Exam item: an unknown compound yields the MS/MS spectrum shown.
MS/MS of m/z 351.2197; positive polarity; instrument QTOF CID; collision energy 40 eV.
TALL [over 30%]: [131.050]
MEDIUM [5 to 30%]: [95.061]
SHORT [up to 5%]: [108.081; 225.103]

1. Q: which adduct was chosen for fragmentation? [M+H]+
2. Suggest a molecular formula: C21H26N4O
3. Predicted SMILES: Cn1ccnc1CN(Cc1cc2ccccc2o1)C1CC12CCNCC2
4. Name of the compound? N-[(1-benzofuran-2-yl)methyl]-N-[(1-methyl-1H-imidazol-2-yl)methyl]-6-azaspiro[2.5]octan-1-amine
